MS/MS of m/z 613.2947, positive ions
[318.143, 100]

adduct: [2M+Na]+
formula: C14H21N3O4
fragments: 318.143 C14H21N3NaO4+
instrument: Bruker timsTOF Pro 2
collision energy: 60 eV
ccs: 236.5
